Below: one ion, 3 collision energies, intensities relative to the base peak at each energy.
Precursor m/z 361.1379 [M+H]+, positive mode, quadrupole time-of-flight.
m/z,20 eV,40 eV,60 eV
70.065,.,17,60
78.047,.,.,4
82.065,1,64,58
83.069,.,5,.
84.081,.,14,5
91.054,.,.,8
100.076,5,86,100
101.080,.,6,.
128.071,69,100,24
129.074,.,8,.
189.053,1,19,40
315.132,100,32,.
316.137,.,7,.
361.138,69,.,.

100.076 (C5H10NO+) becomes the base peak at high energy, while 315.132 (C15H18F3N2O2+) holds that role at low energy.
Q: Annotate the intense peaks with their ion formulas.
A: 315.132 C15H18F3N2O2+; 189.053 C9H8F3O+; 128.071 C6H10NO2+; 100.076 C5H10NO+; 84.081 C5H10N+; 82.065 C5H8N+; 70.065 C4H8N+
Q: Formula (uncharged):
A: C16H19F3N2O4
Q: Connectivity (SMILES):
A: O=C(CN1CCCC1C(=O)O)NCc1cccc(OCC(F)(F)F)c1
